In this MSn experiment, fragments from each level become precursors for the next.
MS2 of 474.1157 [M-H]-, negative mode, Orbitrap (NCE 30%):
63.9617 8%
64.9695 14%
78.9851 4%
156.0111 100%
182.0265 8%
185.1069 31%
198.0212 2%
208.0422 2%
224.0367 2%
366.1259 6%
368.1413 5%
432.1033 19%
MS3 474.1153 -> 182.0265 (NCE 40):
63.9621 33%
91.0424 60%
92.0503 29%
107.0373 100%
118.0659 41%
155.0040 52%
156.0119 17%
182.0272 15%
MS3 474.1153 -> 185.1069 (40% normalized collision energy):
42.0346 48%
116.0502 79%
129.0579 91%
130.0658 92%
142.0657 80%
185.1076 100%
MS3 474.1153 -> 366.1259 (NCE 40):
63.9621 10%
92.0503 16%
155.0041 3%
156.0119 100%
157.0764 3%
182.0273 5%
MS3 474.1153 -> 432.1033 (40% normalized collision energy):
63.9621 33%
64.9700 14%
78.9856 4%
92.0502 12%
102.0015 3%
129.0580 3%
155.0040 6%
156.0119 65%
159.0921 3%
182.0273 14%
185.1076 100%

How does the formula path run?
C22H24N3O5S2- -(C2H2O)-> C20H22N3O4S2-
Formula	C22H25N3O5S2
Smiles	CC(=O)Nc1ccc(S(=O)(=O)C2CS(=O)(=O)CC2NCCc2c[nH]c3ccccc23)cc1
